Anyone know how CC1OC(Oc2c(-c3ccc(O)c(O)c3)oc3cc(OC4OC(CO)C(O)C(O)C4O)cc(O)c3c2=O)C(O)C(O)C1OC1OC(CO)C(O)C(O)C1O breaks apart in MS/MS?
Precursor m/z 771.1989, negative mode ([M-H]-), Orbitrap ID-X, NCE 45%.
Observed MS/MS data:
**above 30% of base peak** 299.018 301.034
**5-30%** 151.003 300.026
**below 5%** 178.998 271.024 462.079
